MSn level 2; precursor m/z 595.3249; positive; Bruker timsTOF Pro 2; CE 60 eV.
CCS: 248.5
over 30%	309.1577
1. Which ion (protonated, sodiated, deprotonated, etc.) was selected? [2M+Na]+
2. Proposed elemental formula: C17H22N2O2
